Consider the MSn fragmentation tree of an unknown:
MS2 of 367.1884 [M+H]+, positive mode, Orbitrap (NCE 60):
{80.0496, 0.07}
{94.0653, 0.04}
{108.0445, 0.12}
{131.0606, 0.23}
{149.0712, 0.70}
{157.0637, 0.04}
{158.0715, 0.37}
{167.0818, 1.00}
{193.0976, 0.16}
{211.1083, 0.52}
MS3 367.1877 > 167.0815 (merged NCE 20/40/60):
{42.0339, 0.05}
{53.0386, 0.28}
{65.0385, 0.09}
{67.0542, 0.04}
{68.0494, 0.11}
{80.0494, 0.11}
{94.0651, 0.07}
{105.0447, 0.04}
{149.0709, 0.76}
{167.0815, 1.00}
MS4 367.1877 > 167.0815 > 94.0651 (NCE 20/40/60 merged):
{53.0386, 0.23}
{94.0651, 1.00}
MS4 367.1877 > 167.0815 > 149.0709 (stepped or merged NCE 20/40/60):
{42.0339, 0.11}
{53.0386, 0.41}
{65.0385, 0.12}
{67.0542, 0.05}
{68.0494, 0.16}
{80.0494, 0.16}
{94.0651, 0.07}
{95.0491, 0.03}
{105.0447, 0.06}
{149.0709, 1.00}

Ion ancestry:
C19H23N6O2+ -(C11H12N4)-> C8H11N2O2+ -(C2H3NO2)-> C6H8N+
C19H23N6O2+ -(C11H12N4)-> C8H11N2O2+ -(H2O)-> C8H9N2O+
formula: C19H22N6O2
smiles: CC1Cc2c(C(=O)NCc3cccnc3-n3ccnc3)nn(C)c2C(C)O1
